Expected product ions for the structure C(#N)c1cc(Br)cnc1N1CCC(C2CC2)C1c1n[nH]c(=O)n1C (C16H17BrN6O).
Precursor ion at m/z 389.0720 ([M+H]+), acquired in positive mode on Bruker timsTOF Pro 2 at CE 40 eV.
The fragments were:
TALL (>30%) at m/z 209.967 / 247.982 / 248.990 / 290.029.
MEDIUM (5-30%) at m/z 77.039 / 81.070 / 91.055 / 93.071 / 197.967 / 221.966 / 260.990 / 261.997.
Ion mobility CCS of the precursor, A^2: 183.0
